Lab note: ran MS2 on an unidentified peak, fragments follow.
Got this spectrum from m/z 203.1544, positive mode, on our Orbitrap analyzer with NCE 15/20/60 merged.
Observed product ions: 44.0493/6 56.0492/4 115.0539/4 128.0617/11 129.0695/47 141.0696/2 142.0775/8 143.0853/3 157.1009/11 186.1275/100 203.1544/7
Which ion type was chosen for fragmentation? [M+H]+
Which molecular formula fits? C13H18N2
Suggested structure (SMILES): NC1c2ccccc2CC12CCNCC2
